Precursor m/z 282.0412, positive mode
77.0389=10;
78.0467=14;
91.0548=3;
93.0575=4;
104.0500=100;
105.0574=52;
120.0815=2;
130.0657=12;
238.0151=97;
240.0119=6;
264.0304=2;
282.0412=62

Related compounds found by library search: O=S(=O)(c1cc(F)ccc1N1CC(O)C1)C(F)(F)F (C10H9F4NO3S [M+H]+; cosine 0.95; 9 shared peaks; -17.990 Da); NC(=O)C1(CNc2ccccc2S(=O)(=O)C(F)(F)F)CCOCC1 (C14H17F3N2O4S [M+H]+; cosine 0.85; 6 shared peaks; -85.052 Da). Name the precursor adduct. [M+H]+. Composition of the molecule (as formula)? C10H10F3NO3S. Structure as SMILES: O=S(=O)(c1ccccc1N1CC(O)C1)C(F)(F)F. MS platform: Bruker timsTOF Pro 2. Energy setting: stepped 20/40/60 eV. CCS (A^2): 149.0.
